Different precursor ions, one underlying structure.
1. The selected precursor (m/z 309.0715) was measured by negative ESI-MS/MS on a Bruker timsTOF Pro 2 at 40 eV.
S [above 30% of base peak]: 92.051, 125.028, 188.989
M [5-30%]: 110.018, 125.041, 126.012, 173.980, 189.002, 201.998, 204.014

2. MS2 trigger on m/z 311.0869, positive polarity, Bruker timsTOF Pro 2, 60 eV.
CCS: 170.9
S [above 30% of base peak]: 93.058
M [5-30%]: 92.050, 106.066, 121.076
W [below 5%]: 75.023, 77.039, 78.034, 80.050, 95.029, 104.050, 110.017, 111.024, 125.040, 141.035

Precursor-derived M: 310.0788 from 309.0715 as [M-H]-, 310.0796 from 311.0869 as [M+H]+.
{"formula": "C14H15FN2O3S", "fragments": "from the [M-H]- precursor, 204.014 C7H7FNO3S-, 201.998 C7H5FNO3S-, 125.041 C7H6FO-, 110.018 C6H3FO-, 92.051 C6H6N-", "smiles": "COc1ccc(S(=O)(=O)NCCc2cccnc2)cc1F"}
